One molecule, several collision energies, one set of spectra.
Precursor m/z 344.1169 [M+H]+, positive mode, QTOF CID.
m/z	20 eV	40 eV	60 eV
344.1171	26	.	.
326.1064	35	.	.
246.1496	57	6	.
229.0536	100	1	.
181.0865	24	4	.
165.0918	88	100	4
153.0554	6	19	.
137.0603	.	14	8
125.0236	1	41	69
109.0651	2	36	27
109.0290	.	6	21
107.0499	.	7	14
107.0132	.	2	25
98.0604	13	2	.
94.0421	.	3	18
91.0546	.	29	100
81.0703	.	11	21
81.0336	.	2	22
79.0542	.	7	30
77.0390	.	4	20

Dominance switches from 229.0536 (C10H13O4S+) to 91.0546 (C7H7+) across the collision energy range.
- Which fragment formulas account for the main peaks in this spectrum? 326.1064 C15H20NO5S+; 229.0536 C10H13O4S+; 165.0918 C10H13O2+; 137.0603 C8H9O2+; 109.0651 C7H9O+; 107.0499 C7H7O+; 98.0604 C5H8NO+; 91.0546 C7H7+
- Molecular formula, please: C15H21NO6S
- Structure, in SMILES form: CCOc1ccc(S(=O)(=O)N2CCC(C(=O)O)C2)cc1OCC
- Name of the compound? 1-(3,4-diethoxybenzenesulfonyl)pyrrolidine-3-carboxylic acid
